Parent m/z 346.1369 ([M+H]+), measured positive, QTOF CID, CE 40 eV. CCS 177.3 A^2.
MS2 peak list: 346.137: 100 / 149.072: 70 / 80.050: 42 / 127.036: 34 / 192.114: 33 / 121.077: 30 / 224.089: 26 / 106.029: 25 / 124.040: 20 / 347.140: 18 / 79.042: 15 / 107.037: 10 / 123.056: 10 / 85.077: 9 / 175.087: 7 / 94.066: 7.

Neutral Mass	345.1289
Precursor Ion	C18H18F2N3O2+
Fragments	224.089 C12H12F2NO+, 127.036 C7H5F2+, 106.029 C6H4NO+
Formula	C18H17F2N3O2
Rdbe	11
Smiles	O=C(Cc1cccc(F)c1F)N1CCN(C(=O)c2ccncc2)CC1
